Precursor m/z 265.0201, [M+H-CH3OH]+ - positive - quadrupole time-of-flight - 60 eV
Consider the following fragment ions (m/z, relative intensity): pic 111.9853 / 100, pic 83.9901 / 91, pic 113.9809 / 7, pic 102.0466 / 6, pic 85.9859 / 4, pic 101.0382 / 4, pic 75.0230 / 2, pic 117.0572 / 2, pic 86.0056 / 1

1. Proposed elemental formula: C13H13ClN2O2S
2. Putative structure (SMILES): Clc1ccc(C(CNC(=O)c2cscn2)OC)cc1
3. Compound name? N-[2-(4-chlorophenyl)-2-methoxyethyl]-1,3-thiazole-4-carboxamide
